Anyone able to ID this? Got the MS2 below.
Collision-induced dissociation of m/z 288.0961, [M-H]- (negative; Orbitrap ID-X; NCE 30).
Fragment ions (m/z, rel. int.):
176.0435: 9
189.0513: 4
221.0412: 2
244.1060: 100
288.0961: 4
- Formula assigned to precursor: C12H13F3N3O2-
- What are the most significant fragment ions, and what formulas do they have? 244.1060 C11H13F3N3-, 176.0435 C6H5F3N3-
- Annotation, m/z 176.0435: C6H5F3N3-
- Loss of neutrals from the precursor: CO2 (carbon dioxide) to 244.1060
- What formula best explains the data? C12H14F3N3O2
- Structure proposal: Cc1nc(N2CCCC(C(=O)O)C2)cc(C(F)(F)F)n1
